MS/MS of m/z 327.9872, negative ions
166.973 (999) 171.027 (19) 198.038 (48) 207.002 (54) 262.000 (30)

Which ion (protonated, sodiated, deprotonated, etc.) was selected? [M-H]-
Formula: C13H12ClNO3S2
Can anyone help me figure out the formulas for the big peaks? 166.973 C8H4ClS-
Compound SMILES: O=S(=O)(NC1C2COCC21)c1sc2ccccc2c1Cl
Which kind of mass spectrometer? Bruker timsTOF Pro 2
Energy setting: 40 eV
CCS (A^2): 181.2
